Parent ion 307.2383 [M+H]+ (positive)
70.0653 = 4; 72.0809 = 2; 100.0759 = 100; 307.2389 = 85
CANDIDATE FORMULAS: C18H30N2O2 (+1.0 ppm), C13H31ClN6 (+3.8 ppm), C11H27FN8O (+6.0 ppm), C14H26N8 (+9.7 ppm); 9 CHNOPSFCl formulas within 10 ppm
FORMULA: C18H30N2O2
SMILES: O=C(CN1CCOCC1)NCCC12CC3CC(CC(C3)C1)C2
NAME: N-[2-(adamantan-1-yl)ethyl]-2-(morpholin-4-yl)acetamide
INSTRUMENT: Bruker timsTOF Pro 2
COLLISION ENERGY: stepped 20/40/60 eV
CCS: 186.6
